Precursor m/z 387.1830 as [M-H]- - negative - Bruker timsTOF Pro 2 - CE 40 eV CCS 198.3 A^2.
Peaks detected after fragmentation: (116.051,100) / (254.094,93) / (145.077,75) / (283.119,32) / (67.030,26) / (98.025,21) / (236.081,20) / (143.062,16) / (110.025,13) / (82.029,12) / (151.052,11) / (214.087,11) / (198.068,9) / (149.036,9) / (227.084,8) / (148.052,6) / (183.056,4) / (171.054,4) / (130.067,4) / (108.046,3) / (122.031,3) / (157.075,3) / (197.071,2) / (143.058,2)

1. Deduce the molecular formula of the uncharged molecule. C23H24N4O2
2. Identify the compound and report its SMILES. O=C(NCc1ccccc1-n1cccn1)C1CC(=O)N(CCc2ccccc2)C1
